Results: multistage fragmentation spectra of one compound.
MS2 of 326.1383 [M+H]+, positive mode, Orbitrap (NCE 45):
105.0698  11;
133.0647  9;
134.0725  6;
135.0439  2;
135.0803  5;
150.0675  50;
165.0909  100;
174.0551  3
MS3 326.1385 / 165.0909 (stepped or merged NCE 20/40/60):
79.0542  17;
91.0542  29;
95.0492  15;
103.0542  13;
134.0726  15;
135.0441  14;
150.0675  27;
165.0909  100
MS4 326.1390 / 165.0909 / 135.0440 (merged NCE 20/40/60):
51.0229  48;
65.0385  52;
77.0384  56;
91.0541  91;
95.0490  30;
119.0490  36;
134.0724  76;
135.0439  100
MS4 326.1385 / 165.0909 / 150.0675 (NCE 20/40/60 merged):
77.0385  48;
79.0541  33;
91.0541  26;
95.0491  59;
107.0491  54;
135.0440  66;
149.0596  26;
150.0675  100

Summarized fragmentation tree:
C19H20NO4+, minus C9H7NO2 gives C10H13O2+, minus C2H6 gives C8H7O2+
C19H20NO4+, minus C9H7NO2 gives C10H13O2+, minus CH3 gives C9H10O2+
Formula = C19H19NO4
Smiles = COc1ccc(CCNc2cc(=O)oc3ccccc23)cc1OC
